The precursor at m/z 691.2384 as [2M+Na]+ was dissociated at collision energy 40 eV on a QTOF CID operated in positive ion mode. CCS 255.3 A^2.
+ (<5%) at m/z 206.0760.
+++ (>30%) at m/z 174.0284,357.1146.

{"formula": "C16H16F2N4O2"}
